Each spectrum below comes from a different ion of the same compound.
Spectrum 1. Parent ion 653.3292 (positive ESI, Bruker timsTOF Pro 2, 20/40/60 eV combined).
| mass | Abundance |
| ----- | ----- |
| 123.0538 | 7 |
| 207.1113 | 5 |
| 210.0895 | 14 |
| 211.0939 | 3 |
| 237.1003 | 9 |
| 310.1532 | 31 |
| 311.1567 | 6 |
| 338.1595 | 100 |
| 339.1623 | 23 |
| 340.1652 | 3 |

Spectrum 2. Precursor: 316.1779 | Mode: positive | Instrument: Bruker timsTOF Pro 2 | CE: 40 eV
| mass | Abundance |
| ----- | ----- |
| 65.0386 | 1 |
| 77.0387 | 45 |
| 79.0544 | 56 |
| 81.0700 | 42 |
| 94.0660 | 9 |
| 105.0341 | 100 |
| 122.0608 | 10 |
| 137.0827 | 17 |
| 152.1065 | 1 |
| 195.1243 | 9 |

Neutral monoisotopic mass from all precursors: 315.1700 from 653.3292 as [2M+Na]+, 315.1706 from 316.1779 as [M+H]+.
1. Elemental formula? C16H21N5O2
2. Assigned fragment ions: from the [2M+Na]+ precursor, 338.1595 C16H21N5NaO2+, 210.0895 C12H13NNaO+
3. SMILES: COCCn1nnc(C2(NC(=O)c3ccccc3)CCCC2)n1
4. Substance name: N-{1-[2-(2-methoxyethyl)-2H-1,2,3,4-tetrazol-5-yl]cyclopentyl}benzamide
